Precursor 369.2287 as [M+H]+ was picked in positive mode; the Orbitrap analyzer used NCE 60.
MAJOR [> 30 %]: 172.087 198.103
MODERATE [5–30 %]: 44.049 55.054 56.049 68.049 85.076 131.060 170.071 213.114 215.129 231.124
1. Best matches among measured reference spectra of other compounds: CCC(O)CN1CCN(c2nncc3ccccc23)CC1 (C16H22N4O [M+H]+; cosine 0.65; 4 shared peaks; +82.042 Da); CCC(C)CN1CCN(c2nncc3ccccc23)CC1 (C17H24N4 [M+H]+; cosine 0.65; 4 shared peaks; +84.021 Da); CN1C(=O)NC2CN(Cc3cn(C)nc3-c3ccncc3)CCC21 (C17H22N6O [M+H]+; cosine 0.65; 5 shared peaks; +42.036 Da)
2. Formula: C21H28N4O2
3. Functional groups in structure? ester; tertiary amine; benzene ring; piperazine; pyrimidine
4. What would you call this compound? ethyl 4-(4-cyclohexylpiperazin-1-yl)quinazoline-2-carboxylate
5. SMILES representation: CCOC(=O)c1nc(N2CCN(C3CCCCC3)CC2)c2ccccc2n1
